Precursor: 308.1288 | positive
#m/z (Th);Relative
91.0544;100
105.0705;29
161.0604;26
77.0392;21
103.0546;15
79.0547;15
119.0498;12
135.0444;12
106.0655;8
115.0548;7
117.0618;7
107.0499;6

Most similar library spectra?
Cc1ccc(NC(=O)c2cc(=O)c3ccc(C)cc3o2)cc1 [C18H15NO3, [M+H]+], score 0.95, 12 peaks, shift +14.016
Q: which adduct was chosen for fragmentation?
[M+H]+
Formulas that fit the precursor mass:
C19H17NO3 (+2.2 ppm), C11H22ClN5OS (-6.0 ppm), C13H22ClNO5 (+9.4 ppm); 37 CHNOPSFCl formulas within 10 ppm
Determine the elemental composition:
C19H17NO3
Can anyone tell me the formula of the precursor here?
C19H18NO3+
Which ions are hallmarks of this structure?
91.0544 = benzyl/tropylium; 77.0392 = phenyl
What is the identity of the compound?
N-(4-ethylphenyl)-6-methyl-4-oxo-4H-chromene-2-carboxamide
Structure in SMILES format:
CCc1ccc(NC(=O)c2cc(=O)c3cc(C)ccc3o2)cc1
Instrument:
Bruker timsTOF Pro 2
Energy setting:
60 eV
CCS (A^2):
276.6
